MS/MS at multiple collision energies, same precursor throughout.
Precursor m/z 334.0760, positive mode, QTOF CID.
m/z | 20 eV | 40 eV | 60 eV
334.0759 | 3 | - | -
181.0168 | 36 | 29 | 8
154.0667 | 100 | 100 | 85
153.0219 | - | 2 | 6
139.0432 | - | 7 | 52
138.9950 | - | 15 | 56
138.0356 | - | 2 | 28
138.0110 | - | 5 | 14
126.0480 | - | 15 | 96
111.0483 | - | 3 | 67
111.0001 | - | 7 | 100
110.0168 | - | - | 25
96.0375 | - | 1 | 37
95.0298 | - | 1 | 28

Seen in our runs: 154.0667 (C8H9FNO+) tops the low-energy scan, 111.0001 (C6H4Cl+) tops the high-energy scan.
Adduct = [M+H]+
Fragments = 181.0168 C8H6ClN2O+; 154.0667 C8H9FNO+; 138.0356 C7H5FNO+; 111.0483 C6H6FN+; 111.0001 C6H4Cl+; 96.0375 C6H5F+; 95.0298 C6H4F+
Formula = C16H13ClFN3O2
Smiles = COc1cc(F)cc(NCc2nnc(-c3ccc(Cl)cc3)o2)c1
